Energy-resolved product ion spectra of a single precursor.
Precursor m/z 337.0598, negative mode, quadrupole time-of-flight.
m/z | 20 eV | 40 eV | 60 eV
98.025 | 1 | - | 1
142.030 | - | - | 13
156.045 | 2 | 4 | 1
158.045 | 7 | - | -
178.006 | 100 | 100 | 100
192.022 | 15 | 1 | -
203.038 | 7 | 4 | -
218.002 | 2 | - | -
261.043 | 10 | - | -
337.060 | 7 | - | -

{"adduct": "[M-H]-", "fragments": "261.043 C13H10ClN2O2-, 192.022 C10H7ClNO-, 178.006 C9H5ClNO-, 142.030 C9H4NO-", "formula": "C15H15ClN2O5", "smiles": "COCC(NC(=O)COc1ccc(Cl)c2cccnc12)C(=O)O", "name": "2-{2-[(5-chloroquinolin-8-yl)oxy]acetamido}-3-methoxypropanoic acid"}
